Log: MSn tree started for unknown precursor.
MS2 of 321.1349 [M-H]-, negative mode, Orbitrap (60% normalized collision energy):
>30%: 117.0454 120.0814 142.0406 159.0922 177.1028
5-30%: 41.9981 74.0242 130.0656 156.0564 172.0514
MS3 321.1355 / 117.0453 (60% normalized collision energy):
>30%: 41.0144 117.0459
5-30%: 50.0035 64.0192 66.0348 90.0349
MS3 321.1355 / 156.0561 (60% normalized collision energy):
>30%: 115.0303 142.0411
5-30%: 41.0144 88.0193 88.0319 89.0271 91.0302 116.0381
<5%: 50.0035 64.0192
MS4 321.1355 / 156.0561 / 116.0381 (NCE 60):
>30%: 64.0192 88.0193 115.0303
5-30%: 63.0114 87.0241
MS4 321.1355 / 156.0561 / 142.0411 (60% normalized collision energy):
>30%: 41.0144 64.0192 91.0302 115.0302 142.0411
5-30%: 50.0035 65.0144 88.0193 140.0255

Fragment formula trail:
C18H17N4O2-, minus C11H12N2O2 gives C7H5N2-
C18H17N4O2-, minus C9H11NO2 gives C9H6N3-, minus C2H2N gives C7H4N2-
C18H17N4O2-, minus C9H11NO2 gives C9H6N3-, minus CH2 gives C8H4N3-
Q: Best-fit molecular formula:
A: C18H18N4O2
Q: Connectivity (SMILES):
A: c1ccc(C)c(NC(=O)CNC(=O)c2ccc3[nH]ncc3c2)c1C
